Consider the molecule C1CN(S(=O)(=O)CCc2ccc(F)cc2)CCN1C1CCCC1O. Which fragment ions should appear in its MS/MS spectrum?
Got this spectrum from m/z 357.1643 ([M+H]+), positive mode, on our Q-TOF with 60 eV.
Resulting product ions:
151.1238 92
128.1075 183 C7H14NO+
125.1081 120 C7H13N2+
124.1131 113 C8H14N+
123.0923 66
123.0613 409 C8H8F+
110.0968 268 C7H12N+
103.0550 999
99.0923 584 C5H11N2+
98.0971 206 C6H12N+
96.0813 150 C6H10N+
85.0769 77 C4H9N2+
84.0816 119 C5H10N+
77.0396 349
70.0661 78 C4H8N+
68.0507 73 C4H6N+
